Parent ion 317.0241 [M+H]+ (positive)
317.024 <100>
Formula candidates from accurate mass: C16H10Cl2N2O (-0.6 ppm), C19H5FO4 (-1.1 ppm), C8H10F2N2O7S (-2.7 ppm), C12H5FN6O2S (-3.3 ppm), C13H9N4O2PS (-4.9 ppm); 48 CHNOPSFCl formulas within 5 ppm
Anyone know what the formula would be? C16H10Cl2N2O
Rings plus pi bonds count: 12
Instrument: Orbitrap ID-X
CE: NCE 20%
